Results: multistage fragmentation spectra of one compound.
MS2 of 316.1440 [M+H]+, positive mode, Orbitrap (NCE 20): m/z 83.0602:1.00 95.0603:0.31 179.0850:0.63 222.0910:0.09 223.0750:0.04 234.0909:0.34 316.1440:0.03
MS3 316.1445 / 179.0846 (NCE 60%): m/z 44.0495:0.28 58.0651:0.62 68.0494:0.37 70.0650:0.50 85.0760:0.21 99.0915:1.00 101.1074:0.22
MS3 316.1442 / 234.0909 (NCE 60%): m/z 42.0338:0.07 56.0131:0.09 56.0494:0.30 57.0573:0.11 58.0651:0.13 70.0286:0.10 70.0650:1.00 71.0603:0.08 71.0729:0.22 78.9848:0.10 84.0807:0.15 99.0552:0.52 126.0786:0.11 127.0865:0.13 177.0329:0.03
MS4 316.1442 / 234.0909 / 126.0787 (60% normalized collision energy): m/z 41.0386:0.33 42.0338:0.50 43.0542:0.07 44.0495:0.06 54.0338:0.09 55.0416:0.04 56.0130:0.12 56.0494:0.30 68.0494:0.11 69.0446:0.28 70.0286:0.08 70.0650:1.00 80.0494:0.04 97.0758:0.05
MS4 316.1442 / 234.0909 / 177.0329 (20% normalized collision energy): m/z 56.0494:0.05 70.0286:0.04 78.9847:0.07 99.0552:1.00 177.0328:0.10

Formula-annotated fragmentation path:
C12H22N5O3S+, minus C6H7N3O gives C6H15N2O2S+
C12H22N5O3S+, minus C4H6N2 gives C8H16N3O3S+, minus C2H6NO2S gives C6H10N2O+
C12H22N5O3S+, minus C4H6N2 gives C8H16N3O3S+, minus C3H7N gives C5H9N2O3S+
Question: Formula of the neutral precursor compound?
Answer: C12H21N5O3S
Question: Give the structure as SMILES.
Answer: Cc1[nH]ncc1CNC(=O)N1CCCN(S(C)(=O)=O)CC1
